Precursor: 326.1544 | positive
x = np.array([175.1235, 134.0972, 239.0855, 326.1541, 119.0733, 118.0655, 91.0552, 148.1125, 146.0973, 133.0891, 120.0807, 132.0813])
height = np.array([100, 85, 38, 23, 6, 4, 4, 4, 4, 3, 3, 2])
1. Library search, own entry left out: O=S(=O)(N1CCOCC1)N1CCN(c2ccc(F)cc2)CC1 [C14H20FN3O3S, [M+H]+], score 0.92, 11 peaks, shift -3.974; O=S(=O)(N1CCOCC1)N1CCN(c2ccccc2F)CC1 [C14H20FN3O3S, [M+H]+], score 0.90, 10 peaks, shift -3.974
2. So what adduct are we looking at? [M+H]+
3. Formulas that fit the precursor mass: C13H17F2N7O (+2.6 ppm), C15H23N3O3S (+3.4 ppm), C10H24ClN7OS (+6.0 ppm); 36 CHNOPSFCl formulas within 10 ppm
4. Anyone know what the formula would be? C15H23N3O3S
5. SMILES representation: C1COCCN1S(=O)(=O)N1CCN(c2cccc(C)c2)CC1
6. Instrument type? Bruker timsTOF Pro 2
7. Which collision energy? 20/40/60 eV combined
8. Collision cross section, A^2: 173.9
